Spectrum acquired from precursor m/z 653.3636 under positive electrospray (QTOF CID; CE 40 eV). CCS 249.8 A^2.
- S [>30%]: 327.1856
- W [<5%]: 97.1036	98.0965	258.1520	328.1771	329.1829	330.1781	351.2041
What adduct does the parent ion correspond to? [2M+H]+
Molecular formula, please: C15H26N4O2S
Main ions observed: 258.1520 C13H24NO2S+
Give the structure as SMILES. O=S(=O)(CCC1CCCC1)N1CCCC(Cn2cncn2)C1
Which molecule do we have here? 1-(2-cyclopentylethanesulfonyl)-3-[(1H-1,2,4-triazol-1-yl)methyl]piperidine
